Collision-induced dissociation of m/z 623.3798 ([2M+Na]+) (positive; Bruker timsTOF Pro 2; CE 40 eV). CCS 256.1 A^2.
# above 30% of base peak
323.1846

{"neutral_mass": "300.1950", "formula": "C17H24N4O", "fragments": "323.1846 C17H24N4NaO+"}
